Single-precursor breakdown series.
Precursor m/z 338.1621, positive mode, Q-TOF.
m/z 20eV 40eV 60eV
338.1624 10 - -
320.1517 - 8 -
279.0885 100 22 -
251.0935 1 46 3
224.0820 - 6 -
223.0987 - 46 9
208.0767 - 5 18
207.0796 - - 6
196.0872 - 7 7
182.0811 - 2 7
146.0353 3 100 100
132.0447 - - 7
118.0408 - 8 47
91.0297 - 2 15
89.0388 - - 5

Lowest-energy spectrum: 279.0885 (C15H11N4O2+) on top. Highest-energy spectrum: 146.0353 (C7H4N3O+) on top.
1. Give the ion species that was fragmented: [M+H]+
2. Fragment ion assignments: 279.0885 C15H11N4O2+, 251.0935 C14H11N4O+, 223.0987 C13H11N4+, 146.0353 C7H4N3O+, 118.0408 C6H4N3+
3. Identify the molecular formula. C18H19N5O2
4. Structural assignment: c12ncccn1cc(C(=O)Nc1ccc(C)c(C(=O)NC(C)C)c1)n2
